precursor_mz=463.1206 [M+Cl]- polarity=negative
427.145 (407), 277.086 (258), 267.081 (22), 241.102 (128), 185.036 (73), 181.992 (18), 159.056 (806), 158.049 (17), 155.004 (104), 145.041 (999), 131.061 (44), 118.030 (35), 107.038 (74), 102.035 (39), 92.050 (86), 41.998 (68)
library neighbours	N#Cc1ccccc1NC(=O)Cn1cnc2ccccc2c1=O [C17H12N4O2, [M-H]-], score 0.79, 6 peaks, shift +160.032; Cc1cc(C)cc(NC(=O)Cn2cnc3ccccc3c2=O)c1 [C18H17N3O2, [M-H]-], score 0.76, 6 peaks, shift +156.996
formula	C21H24N4O4S
precursor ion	C21H24ClN4O4S-
fragments	427.145 C21H23N4O4S-, 159.056 C9H7N2O-, 145.041 C8H5N2O-
diagnostic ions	41.998 = cyanate
smiles	CCCCN(C)S(=O)(=O)c1ccc(NC(=O)Cn2cnc3ccccc3c2=O)cc1
instrument	Orbitrap ID-X, MSn scans merged into one pseudo-MS2
collision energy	stepped or merged NCE 15/20/40/60
